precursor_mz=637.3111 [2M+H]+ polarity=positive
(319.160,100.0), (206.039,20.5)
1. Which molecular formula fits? C16H22N4OS
2. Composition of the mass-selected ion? C32H45N8O2S2+
3. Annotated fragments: 319.160 C16H23N4OS+, 206.039 C9H8N3OS+
4. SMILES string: C(=O)(c1cnn(-c2nc(CC)cs2)c1)N1C(C)CCCC1C
5. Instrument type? Bruker timsTOF Pro 2
6. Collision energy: 40 eV
7. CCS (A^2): 250.7
